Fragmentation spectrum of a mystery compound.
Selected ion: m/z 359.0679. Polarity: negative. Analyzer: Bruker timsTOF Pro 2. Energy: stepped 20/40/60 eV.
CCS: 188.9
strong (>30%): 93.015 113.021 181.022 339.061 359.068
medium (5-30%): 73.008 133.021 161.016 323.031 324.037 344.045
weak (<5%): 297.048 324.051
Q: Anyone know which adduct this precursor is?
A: [M-H]-
Q: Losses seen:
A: CH3 (a methyl radical) to 344.045, FH (hydrogen fluoride) to 339.061
Q: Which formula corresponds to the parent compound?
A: C18H14F2N2O2S
Q: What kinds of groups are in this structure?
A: amide; methoxy; benzene ring; thiazole; aryl fluoride
Q: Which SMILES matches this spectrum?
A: COc1ccc(-c2nc(NC(=O)c3ccc(F)cc3F)sc2C)cc1
